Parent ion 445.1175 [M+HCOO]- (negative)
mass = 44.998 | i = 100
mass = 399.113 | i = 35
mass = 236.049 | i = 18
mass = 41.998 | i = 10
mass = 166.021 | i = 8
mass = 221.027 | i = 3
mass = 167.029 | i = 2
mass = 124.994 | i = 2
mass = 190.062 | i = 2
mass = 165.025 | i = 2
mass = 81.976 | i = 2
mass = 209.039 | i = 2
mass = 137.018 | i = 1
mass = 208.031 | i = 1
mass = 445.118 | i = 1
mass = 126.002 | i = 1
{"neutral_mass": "400.1205", "formula": "C19H20N4O4S", "fragments": "399.113 C19H19N4O4S-; 236.049 C10H10N3O2S-; 166.021 C7H6N2OS-; 41.998 CNO-", "groups": "amide; lactam; methoxy; thioether; benzene ring", "smiles": "COc1cccc(CNC(=O)Cn2ncc3c(c2=O)N(C2CC2)C(=O)CS3)c1", "instrument": "Orbitrap ID-X, MSn scans merged into one pseudo-MS2", "collision_energy": "merged NCE 15/20/40/60"}
